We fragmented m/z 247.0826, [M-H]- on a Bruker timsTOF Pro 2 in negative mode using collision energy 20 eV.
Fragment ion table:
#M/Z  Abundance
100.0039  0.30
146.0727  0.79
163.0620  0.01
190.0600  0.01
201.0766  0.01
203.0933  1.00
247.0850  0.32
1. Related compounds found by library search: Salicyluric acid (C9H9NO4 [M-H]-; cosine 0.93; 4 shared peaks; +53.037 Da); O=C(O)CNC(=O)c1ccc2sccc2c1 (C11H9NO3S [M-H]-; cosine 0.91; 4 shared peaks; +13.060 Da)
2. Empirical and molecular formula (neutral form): C11H12N4O3
3. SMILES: c1(C)cc(C)nc2c(C(=O)NCC(=O)O)cnn12
